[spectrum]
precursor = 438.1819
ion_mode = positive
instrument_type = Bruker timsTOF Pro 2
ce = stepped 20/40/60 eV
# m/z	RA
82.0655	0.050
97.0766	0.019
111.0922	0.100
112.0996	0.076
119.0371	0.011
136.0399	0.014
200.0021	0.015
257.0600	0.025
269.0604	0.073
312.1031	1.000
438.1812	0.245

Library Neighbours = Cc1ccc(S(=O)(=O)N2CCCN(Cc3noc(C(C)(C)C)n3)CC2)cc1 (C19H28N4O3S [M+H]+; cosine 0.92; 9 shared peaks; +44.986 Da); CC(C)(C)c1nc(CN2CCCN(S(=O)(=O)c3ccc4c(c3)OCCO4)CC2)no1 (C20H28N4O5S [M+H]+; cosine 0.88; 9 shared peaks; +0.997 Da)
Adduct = [M+H]+
Candidate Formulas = C15H30ClF2N3O7 (+1.3 ppm), C16H26ClF2N7O3 (-1.7 ppm), C19H27N5O5S (+3.1 ppm), C22H24ClN7O (+3.5 ppm), C23H19N9O (+7.7 ppm); 171 CHNOPSFCl formulas within 10 ppm
Formula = C19H27N5O5S
Fragments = 312.1031 C13H18N3O4S+; 112.0996 C6H12N2+; 111.0922 C6H11N2+
Smiles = Cc1cc(S(=O)(=O)N2CCCN(Cc3noc(C(C)(C)C)n3)CC2)ccc1[N+](=O)[O-]
